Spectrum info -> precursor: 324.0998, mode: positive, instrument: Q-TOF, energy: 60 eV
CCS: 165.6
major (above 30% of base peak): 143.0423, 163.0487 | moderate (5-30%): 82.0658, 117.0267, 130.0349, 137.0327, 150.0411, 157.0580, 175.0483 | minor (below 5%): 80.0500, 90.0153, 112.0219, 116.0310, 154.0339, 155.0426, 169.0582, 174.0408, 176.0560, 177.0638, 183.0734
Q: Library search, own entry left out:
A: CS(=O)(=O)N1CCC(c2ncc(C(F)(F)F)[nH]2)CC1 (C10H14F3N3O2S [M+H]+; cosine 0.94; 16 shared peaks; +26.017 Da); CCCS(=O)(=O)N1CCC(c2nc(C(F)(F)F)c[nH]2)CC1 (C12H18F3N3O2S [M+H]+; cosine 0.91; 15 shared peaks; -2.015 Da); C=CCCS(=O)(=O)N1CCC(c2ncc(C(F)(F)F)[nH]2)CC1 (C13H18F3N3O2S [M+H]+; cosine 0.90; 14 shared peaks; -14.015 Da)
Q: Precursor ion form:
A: [M+H]+
Q: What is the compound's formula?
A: C12H16F3N3O2S
Q: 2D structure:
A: O=S(=O)(C1CC1)N1CCC(c2ncc(C(F)(F)F)[nH]2)CC1
